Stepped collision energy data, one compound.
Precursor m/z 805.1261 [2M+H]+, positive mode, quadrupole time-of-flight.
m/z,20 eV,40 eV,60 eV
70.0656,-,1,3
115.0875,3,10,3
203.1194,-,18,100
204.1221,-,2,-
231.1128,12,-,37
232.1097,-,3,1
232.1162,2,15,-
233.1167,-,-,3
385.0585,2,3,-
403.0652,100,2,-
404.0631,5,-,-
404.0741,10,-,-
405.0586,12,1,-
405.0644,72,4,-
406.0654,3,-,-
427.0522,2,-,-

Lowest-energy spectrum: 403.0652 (C19H20BrN2O3+) on top. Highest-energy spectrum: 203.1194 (C12H15N2O+) on top.
What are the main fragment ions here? 403.0652 C19H20BrN2O3+, 231.1128 C13H15N2O2+, 203.1194 C12H15N2O+. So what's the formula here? C19H19BrN2O3. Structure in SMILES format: O=C1NCCCC1NC(=O)C(Oc1ccc(Br)cc1)c1ccccc1.
